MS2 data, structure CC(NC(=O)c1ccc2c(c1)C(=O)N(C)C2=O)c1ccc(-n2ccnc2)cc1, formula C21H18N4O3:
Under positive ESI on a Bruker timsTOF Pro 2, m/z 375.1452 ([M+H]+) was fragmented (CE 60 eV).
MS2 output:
| m/z | rel. int. |
|---|---|
| 172.0878 | 999 |
| 171.0924 | 924 |
| 145.0764 | 242 |
| 118.0651 | 98 |
| 156.0690 | 92 |
| 130.0657 | 63 |
| 117.0701 | 56 |
| 91.0544 | 45 |
| 143.0732 | 36 |
| 104.0496 | 34 |
| 115.0542 | 34 |
| 188.0353 | 32 |
| 103.0183 | 30 |
| 117.0582 | 25 |
| 127.0542 | 20 |
